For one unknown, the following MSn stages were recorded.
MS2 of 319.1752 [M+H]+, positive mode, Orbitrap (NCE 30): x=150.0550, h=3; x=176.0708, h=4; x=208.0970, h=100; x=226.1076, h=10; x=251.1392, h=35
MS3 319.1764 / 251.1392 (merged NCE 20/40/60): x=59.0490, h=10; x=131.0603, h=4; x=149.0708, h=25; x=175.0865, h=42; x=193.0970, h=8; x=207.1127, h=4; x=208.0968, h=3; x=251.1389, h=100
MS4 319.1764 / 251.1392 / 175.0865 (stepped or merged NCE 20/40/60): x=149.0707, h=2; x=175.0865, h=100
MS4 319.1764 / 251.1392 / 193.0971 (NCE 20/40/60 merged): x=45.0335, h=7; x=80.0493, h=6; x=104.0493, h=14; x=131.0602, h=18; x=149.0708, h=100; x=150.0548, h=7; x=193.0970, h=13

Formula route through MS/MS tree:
C16H23N4O3+, minus C3H4N2 gives C13H19N2O3+, minus C3H8O2 gives C10H11N2O+
C16H23N4O3+, minus C3H4N2 gives C13H19N2O3+, minus C3H6O gives C10H13N2O2+
{"formula": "C16H22N4O3", "smiles": "COCCn1c(C)cc(C)c(C(=O)NCCn2cccn2)c1=O"}
